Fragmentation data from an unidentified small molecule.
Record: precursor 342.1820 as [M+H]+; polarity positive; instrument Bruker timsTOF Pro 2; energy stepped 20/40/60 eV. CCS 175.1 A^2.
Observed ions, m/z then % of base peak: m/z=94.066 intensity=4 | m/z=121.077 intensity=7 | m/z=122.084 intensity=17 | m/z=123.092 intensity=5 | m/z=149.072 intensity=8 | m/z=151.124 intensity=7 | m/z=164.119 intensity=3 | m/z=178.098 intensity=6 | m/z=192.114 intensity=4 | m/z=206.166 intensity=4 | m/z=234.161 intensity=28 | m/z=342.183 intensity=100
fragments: 234.161 C13H20N3O+, 149.072 C8H9N2O+, 122.084 C7H10N2+
formula: C19H23N3O3
rdbe: 10
groups: amide; aniline nitrogen; benzene ring; pyridine
smiles: N(C)(C)c1cc(C(=O)N(CC)CC2COc3ccccc3O2)ccn1
